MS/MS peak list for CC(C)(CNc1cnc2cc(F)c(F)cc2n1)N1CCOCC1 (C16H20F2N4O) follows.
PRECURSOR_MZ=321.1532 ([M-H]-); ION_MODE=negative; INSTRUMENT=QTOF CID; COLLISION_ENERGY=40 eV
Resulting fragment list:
         m/z    abundance          Ion
--------------------------------------
      86.061            7      C4H8NO-
     165.028            3    C8H3F2N2-
     179.028            2
     193.046          100
     207.073           12   C11H9F2N2-
     207.079            5
     234.085           96  C12H10F2N3-
     321.150           17 C16H19F2N4O-
